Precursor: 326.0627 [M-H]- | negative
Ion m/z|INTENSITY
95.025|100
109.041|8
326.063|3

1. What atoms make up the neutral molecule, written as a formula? C13H14FN3O4S
2. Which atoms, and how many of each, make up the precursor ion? C13H13FN3O4S-
3. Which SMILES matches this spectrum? COc1ccc(F)cc1S(=O)(=O)NCCn1ncccc1=O
4. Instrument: Orbitrap ID-X
5. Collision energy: 30% (normalized)
